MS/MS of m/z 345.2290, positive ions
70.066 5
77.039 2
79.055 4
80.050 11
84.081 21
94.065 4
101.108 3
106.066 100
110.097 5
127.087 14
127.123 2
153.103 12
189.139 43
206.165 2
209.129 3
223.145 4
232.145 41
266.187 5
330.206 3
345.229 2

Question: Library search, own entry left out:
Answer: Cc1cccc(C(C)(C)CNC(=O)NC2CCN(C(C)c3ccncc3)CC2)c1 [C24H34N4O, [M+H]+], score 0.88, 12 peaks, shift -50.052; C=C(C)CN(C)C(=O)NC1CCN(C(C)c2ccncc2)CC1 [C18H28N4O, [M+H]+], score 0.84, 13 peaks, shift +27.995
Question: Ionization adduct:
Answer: [M+H]+
Question: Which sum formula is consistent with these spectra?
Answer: C19H28N4O2
Question: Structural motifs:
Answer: tertiary amine; urea; pyridine; piperidine
Question: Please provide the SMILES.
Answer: c1cc(C(C)N2CCC(NC(=O)NC3CC4CCC3O4)CC2)ccn1
Question: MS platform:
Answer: Bruker timsTOF Pro 2
Question: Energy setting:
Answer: 40 eV
Question: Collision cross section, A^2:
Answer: 188.4
